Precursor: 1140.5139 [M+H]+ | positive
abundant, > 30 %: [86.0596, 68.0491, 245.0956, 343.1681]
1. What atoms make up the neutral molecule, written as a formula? C58H73N7O17
2. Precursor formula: C58H74N7O17+
3. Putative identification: Anidulafungin
4. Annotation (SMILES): CCCCCOc1ccc(-c2ccc(-c3ccc(C(=O)NC4CC(O)C(O)NC(=O)C5C(O)C(C)CN5C(=O)C(C(C)O)NC(=O)C(C(O)C(O)c5ccc(O)cc5)NC(=O)C5CC(O)CN5C(=O)C(C(C)O)NC4=O)cc3)cc2)cc1
5. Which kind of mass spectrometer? Orbitrap ID-X
6. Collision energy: NCE 60%
